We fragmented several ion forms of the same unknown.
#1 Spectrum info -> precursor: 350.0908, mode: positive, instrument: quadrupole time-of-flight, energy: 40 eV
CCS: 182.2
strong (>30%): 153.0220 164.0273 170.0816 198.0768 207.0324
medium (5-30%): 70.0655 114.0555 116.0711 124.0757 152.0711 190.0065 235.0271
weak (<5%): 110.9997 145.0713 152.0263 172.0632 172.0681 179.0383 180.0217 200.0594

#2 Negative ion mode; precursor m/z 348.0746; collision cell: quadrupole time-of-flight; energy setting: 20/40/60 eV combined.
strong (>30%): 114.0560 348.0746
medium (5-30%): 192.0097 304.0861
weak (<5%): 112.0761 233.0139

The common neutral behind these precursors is 349.0835 from 350.0908 as [M+H]+; 349.0819 from 348.0746 as [M-H]-.
1. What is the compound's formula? C16H16ClN3O4
2. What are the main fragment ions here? from the [M+H]+ precursor, 207.0324 C10H8ClN2O+, 170.0816 C8H12NO3+, 153.0220 C7H6ClN2+, 116.0711 C5H10NO2+, 114.0555 C5H8NO2+
3. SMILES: C(CC(=O)N1CCCC1C(=O)O)c1nc(-c2ccc(Cl)cc2)no1
4. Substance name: 1-{3-[3-(4-chlorophenyl)-1,2,4-oxadiazol-5-yl]propanoyl}pyrrolidine-2-carboxylic acid
